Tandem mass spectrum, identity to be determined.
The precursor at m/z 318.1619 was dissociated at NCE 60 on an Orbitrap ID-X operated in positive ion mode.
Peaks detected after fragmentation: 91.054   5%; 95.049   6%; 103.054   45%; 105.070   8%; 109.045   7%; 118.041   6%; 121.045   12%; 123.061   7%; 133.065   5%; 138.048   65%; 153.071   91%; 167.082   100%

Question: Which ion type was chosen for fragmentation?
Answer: [M+H]+
Question: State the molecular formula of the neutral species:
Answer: C17H20FN3O2
Question: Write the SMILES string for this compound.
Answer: COc1ccc(C(C)NC(=O)c2cn3c(n2)CCCC3)cc1F
